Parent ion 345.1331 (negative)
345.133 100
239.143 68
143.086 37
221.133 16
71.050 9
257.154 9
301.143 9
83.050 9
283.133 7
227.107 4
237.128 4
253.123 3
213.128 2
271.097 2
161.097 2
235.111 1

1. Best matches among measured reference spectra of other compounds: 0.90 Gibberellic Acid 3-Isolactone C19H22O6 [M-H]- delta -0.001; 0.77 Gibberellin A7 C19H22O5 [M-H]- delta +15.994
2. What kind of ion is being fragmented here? [M-H]-
3. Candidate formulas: C20H23FO2S (+0.3 ppm), C19H22O6 (-3.6 ppm), C15H18F4N4O (-3.7 ppm), C10H24FN4O6P (-4.0 ppm), C11H23FN2O9 (+4.7 ppm); 35 CHNOPSFCl formulas within 5 ppm
4. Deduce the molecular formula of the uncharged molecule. C19H22O6
5. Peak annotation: 239.143 C17H19O-, 221.133 C17H17-, 143.086 C11H11-
6. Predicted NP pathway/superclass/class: Terpenoids > Diterpenoids > Gibberellins
7. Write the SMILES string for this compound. C=C1CC23CC1(O)CCC2C12C=CC(O)C(C)(C(=O)O1)C2C3C(=O)O
8. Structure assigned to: Gibberellins
9. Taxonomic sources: Prunus persica, Prunus davidiana and others
10. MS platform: Orbitrap ID-X
11. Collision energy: NCE 20
